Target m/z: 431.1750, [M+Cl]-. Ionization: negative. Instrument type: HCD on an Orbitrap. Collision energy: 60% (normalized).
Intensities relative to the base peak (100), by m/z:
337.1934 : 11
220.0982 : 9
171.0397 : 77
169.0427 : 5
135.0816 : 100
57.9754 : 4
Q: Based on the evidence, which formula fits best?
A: C23H28N2O4
Q: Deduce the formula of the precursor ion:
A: C23H28ClN2O4-
Q: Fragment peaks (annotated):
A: 337.1934 C21H25N2O2-, 135.0816 C9H11O-
Q: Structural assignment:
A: CC(C)c1ccccc1OCC(=O)Nc1ccc(C(=O)NCC2CCCO2)cc1
